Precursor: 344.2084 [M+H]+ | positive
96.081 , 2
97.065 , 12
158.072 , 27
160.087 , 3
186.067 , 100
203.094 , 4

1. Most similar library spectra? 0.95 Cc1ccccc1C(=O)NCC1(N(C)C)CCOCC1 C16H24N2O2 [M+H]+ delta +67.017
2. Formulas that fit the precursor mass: C9H27FN9O2P (+0.5 ppm), C18H25N5O2 (+0.9 ppm), C15H26FN5O3 (-2.5 ppm), C13H23F2N9 (-9.7 ppm); 28 CHNOPSFCl formulas within 10 ppm
3. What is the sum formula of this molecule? C18H25N5O2
4. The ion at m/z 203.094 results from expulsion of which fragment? C8H15NO
5. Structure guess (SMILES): Cc1nc(-c2cccc(C(=O)NCC3(N(C)C)CCOCC3)c2)n[nH]1
6. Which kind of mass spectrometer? Bruker timsTOF Pro 2
7. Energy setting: 40 eV
8. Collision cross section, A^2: 189.6
